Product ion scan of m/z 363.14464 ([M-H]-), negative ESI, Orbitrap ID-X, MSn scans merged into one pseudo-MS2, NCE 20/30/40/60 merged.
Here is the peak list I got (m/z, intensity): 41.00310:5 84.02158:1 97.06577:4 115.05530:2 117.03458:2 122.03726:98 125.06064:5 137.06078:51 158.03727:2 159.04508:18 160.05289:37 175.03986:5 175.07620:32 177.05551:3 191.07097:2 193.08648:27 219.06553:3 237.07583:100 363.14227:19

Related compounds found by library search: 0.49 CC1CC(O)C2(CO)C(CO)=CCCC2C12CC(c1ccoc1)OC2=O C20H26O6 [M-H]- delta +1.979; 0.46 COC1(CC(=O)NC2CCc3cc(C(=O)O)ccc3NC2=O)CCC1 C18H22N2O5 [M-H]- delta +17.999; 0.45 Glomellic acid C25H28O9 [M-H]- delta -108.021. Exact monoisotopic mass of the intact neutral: 364.1522. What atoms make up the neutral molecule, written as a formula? C19H24O7.
